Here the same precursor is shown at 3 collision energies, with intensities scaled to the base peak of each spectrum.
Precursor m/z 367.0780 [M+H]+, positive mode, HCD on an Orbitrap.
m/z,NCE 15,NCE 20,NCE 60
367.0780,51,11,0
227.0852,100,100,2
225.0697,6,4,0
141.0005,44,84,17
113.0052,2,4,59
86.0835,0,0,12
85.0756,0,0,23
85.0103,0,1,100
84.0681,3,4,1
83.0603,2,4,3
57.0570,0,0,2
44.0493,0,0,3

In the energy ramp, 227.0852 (C10H15N2O2S+) starts as the base peak and 85.0103 (C4H5S+) ends as it.
Top-ranked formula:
C16H18N2O4S2
Write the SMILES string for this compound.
O=C(O)C(c1ccsc1)N1CCN(S(=O)(=O)c2ccccc2)CC1
